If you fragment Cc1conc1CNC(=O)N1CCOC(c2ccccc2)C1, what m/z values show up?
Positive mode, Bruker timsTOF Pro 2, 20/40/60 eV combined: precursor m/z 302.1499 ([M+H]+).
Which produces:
mz: [77.0390, 91.0549, 96.0449, 103.0549, 105.0703, 113.0713, 117.0638, 118.0658, 119.0732, 120.0812, 129.0703, 130.0666, 139.0508, 144.0813, 146.0969, 162.0920, 164.1081, 190.0871, 302.1512]
intensity: [3, 10, 7, 9, 5, 9, 7, 7, 8, 7, 5, 4, 7, 7, 6, 4, 100, 37, 26]
